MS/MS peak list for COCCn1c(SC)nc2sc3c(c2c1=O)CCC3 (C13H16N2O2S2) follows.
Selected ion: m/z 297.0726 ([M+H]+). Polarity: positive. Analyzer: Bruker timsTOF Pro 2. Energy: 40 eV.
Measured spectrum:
75.026 <68>; 100.022 <9>; 162.036 <5>; 164.017 <8>; 165.025 <15>; 190.027 <11>; 191.028 <18> "C9H7N2OS+"; 205.997 <28> "C9H6N2S2+"; 207.990 <17> "C9H6NOS2+"; 217.044 <33> "C11H9N2OS+"; 219.051 <5>; 221.020 <23> "C10H9N2S2+"; 234.046 <5> "C11H10N2O2S+"; 239.031 <6> "C10H11N2OS2+"; 249.016 <23> "C11H9N2OS2+"; 250.023 <78> "C11H10N2OS2+"; 265.047 <100> "C12H13N2OS2+"
Ion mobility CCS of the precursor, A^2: 162.7
